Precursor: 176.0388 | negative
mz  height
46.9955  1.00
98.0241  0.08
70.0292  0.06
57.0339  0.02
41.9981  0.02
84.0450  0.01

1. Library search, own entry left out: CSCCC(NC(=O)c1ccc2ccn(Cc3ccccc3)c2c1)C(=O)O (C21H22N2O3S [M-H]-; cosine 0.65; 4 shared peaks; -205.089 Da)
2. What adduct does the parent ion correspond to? [M-H]-
3. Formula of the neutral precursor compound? C6H11NO3S
4. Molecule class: Organic acids and derivatives > Carboxylic acids and derivatives
5. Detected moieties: carboxylic acid; thioether
6. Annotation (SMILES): CSCCC(NC=O)C(=O)O
7. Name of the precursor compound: N-formyl-L-methionine
8. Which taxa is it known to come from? Phaseolus vulgaris, Caenorhabditis elegans
9. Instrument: Orbitrap ID-X
10. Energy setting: NCE 60
